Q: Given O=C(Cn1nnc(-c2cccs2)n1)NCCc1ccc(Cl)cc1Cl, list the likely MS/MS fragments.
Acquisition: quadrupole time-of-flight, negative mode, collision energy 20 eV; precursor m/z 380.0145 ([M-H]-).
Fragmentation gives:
m/z | RelativeIntensity | assignment
--- | --- | ---
82.997 | 19 | C4H3S-
107.992 | 55 | 
110.007 | 13 | 
151.008 | 18 | C5H3N4S-
165.024 | 100 | 
213.984 | 5 | C9H6Cl2NO-
380.015 | 18 | C15H12Cl2N5OS-
Ion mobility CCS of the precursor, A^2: 185.1
